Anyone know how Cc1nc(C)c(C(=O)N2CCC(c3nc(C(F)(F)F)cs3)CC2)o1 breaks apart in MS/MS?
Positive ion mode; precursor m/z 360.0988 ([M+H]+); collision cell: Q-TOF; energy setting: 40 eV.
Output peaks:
84.0448 23 C4H6NO+
96.0449 82 C5H6NO+
124.0397 100 C6H6NO2+
206.0250 22 C8H7F3NS+
220.0408 35 C9H9F3NS+
237.0671 30 C9H12F3N2S+
332.1044 23 C14H17F3N3OS+
360.0997 32 C15H17F3N3O2S+
CCS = 172.6
